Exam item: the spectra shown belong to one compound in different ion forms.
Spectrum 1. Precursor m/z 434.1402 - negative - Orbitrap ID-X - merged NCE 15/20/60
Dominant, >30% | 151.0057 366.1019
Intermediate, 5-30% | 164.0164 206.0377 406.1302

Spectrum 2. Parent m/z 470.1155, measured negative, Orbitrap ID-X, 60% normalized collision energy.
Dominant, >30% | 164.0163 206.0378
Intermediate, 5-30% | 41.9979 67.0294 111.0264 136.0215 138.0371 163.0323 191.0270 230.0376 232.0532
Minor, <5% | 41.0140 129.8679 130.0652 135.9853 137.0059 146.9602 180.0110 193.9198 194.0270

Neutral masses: 435.1475 from 434.1402 as [M-H]-; 435.1461 from 470.1155 as [M+Cl]-.
FORMULA	C21H21N7O2S
FRAGMENTS	from the [M-H]- precursor, 206.0377 C7H6N6S-
SMILES	Cn1c(C(=O)NCCNC(=O)c2c(-n3cnnn3)sc3c2CCC3)cc2ccccc21
